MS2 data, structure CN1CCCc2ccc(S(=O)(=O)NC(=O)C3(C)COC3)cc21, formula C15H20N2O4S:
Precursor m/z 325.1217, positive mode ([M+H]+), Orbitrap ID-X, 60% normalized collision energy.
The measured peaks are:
strong (>30%): 146.0965 [C10H12N+]
medium (5-30%): 91.0542 [C7H7+] 117.0573 [C8H7N+] 118.0652 [C8H8N+] 119.0730 [C8H9N+] 130.0653 [C9H8N+] 131.0730 [C9H9N+] 132.0807 [C9H10N+] 136.0758 144.0809 [C10H10N+] 147.1042 [C10H13N+] 164.1072 200.0378 213.0460 225.0335 [C9H9N2O3S+] 238.0412 [C10H10N2O3S+]
weak (<5%): 145.0883 [C10H11N+] 181.0435 [C8H9N2OS+] 212.0381 [C9H10NO3S+] 237.0334 [C10H9N2O3S+]
